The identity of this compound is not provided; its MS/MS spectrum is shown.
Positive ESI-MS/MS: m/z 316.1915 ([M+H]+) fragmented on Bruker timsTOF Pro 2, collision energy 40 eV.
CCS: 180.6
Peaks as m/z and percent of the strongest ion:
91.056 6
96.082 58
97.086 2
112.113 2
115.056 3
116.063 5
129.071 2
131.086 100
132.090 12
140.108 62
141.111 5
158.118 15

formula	C19H25NO3
smiles	O=C(O)CCC1CCCN(C(=O)Cc2ccc3c(c2)CCC3)C1
